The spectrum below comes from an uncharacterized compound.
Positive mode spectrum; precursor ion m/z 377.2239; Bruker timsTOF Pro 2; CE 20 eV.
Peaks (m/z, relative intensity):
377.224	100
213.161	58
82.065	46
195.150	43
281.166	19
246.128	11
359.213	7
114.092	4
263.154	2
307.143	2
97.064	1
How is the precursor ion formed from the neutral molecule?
[M+H]+
Formula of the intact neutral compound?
C21H29FN2O3
Which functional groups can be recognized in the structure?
amide, alcohol, benzene ring, pyrrolidine, aryl fluoride
Any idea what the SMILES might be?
CC(CC(=O)N1CCC(O)(CNC(=O)CC2(C)CC2)C1)c1cccc(F)c1
Q: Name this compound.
N-({1-[3-(3-fluorophenyl)butanoyl]-3-hydroxypyrrolidin-3-yl}methyl)-2-(1-methylcyclopropyl)acetamide
